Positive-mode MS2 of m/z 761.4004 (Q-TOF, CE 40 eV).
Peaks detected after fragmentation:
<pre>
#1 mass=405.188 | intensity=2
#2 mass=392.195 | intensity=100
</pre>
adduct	[2M+Na]+
formula	C21H27N3O3
rdbe	10
